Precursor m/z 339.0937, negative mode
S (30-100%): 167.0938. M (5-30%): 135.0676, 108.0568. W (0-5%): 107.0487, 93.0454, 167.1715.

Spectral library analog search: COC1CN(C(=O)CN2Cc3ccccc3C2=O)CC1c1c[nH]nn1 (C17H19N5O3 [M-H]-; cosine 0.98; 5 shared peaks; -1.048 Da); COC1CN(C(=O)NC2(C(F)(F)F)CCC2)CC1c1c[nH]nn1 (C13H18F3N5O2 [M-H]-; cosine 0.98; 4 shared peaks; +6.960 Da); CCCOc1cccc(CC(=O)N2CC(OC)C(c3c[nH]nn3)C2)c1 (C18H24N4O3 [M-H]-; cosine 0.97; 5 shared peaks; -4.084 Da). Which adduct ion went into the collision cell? [M-H]-. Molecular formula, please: C14H17FN4O3S. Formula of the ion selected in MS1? C14H16FN4O3S-. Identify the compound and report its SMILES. c1cc(F)ccc1CS(=O)(=O)N1CC(OC)C(c2c[nH]nn2)C1. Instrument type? Bruker timsTOF Pro 2. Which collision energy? 40 eV. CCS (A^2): 171.3.
